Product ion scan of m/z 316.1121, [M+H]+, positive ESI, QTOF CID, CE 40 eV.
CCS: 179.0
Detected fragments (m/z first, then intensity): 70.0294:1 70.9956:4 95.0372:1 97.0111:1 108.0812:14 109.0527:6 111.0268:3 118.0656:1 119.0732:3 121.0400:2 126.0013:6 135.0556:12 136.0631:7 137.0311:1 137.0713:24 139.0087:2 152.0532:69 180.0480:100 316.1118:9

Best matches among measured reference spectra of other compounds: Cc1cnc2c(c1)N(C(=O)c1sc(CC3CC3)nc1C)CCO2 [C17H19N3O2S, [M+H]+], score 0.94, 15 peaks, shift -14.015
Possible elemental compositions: C11H20F3N3S2 (-0.8 ppm), C10H16F3N3O5 (+2.0 ppm), C16H17N3O2S (+2.1 ppm), C18H15F2NO2 (-7.2 ppm), C17H18NO3P (+7.6 ppm); 48 CHNOPSFCl formulas within 10 ppm
Neutral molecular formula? C16H17N3O2S
Annotate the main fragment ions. 180.0480 C9H10NOS+, 152.0532 C8H10NS+, 137.0713 C7H9N2O+
Detected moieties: amide; pyridine; thiazole
Give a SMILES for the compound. Cc1nc(CC2CC2)sc1C(=O)N1CCOc2ccncc21
